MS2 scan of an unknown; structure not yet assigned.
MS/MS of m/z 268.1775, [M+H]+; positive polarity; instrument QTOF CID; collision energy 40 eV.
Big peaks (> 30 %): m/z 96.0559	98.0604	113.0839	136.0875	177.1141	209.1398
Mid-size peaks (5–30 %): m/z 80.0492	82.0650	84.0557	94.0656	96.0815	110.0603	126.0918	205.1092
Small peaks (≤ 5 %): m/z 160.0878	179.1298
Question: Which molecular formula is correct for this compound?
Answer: C12H21N5O2
Question: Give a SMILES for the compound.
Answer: CNC(=O)C1(COC)CCCN1Cc1nc(C)n[nH]1
